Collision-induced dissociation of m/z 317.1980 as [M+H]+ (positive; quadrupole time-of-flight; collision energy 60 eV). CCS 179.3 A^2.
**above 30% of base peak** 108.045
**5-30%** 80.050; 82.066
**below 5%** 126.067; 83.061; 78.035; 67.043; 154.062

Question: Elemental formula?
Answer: C17H24N4O2
Question: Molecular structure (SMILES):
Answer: Cc1c(NC(=O)c2cccn2C)c(=O)n(C2CCCCC2)n1C
Question: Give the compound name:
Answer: N-(2-cyclohexyl-1,5-dimethyl-3-oxo-2,3-dihydro-1H-pyrazol-4-yl)-1-methyl-1H-pyrrole-2-carboxamide
